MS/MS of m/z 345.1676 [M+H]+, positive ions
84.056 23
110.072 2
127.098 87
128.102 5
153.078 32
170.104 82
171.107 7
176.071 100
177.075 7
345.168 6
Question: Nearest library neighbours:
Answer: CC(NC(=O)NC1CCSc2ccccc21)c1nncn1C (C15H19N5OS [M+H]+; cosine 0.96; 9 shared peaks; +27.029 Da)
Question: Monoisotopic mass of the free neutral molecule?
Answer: 344.1597
Question: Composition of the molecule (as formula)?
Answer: C16H20N6O3
Question: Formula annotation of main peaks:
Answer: 176.071 C10H10NO2+; 170.104 C6H12N5O+; 153.078 C6H9N4O+; 127.098 C5H11N4+; 84.056 C3H6N3+
Question: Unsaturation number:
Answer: 10
Question: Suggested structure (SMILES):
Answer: CC(NC(=O)NC(C)c1nncn1C)c1ccc2c(c1)NC(=O)CO2
Question: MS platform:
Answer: Bruker timsTOF Pro 2
Question: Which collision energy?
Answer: 20 eV
Question: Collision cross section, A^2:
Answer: 172.3
